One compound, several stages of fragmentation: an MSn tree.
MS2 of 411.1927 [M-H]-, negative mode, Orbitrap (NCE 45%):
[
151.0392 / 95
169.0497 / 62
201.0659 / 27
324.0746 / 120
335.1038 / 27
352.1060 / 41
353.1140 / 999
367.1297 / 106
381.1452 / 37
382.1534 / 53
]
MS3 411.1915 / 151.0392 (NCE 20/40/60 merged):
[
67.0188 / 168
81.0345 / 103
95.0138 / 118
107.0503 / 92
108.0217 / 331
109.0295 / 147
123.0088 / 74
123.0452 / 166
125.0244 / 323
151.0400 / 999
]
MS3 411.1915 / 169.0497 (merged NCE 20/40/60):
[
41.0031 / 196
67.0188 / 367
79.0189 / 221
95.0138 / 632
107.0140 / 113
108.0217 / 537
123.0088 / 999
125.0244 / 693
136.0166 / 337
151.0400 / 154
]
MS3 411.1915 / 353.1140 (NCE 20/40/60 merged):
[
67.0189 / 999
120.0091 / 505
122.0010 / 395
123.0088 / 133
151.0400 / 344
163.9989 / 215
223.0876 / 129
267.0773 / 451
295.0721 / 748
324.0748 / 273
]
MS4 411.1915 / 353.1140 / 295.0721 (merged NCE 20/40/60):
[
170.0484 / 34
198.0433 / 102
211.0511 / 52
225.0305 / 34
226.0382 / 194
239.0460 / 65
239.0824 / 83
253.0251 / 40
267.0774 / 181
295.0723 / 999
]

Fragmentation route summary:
C23H27N2O5-, minus C4H10 gives C19H17N2O5-, minus C3H6O gives C16H11N2O4-
{"formula": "C23H28N2O5", "smiles": "CCOc1cc(C(=O)Nc2cccc(N3CCCC3=O)c2)cc(OCC)c1OCC"}
